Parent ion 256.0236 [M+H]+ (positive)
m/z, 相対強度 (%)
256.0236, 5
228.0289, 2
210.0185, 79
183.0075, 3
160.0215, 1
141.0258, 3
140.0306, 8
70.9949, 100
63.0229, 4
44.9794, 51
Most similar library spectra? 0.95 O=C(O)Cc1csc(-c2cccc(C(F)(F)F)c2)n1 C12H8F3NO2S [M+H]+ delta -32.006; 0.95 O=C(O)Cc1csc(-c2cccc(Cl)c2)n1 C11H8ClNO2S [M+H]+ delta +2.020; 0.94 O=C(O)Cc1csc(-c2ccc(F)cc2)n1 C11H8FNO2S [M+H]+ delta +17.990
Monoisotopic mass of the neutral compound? 255.0166
Candidate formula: C11H7F2NO2S
Determine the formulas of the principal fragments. 210.0185 C10H6F2NS+
Total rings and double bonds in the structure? 8
SMILES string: O=C(O)Cc1csc(-c2ccc(F)c(F)c2)n1
Instrument: Orbitrap ID-X, MSn scans merged into one pseudo-MS2
Which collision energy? stepped or merged NCE 20/30/40/60
